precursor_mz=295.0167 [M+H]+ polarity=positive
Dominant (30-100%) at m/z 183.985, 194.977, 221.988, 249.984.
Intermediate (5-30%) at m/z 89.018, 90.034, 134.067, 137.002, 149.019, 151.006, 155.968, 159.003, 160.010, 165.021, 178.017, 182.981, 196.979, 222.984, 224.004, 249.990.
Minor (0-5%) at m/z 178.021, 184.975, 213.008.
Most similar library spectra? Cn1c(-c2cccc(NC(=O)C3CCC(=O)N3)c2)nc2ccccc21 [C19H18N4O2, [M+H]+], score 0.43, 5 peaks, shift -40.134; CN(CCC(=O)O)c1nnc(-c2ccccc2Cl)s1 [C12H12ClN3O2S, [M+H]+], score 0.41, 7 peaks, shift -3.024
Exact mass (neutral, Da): 294.0091
Which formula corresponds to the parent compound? C10H7ClN6OS
Peak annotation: 213.008 C9H3N5S+
Structure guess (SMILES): NC(=O)CSc1nc2ccc(Cl)cc2c2nnnn12
Instrument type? Bruker timsTOF Pro 2
Which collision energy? stepped 20/40 eV
CCS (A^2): 159.9
